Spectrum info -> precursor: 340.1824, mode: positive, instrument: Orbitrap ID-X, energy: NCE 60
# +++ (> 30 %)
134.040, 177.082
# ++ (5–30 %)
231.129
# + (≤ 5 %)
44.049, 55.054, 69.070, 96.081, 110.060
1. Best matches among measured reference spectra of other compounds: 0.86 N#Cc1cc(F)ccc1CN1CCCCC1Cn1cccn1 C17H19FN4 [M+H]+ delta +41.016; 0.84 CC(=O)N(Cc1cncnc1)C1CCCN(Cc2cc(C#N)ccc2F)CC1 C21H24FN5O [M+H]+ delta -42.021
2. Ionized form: [M+H]+
3. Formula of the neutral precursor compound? C20H22FN3O
4. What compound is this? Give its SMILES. Cc1cc(OCC2CCCN(Cc3ccc(C#N)cc3F)C2)ccn1
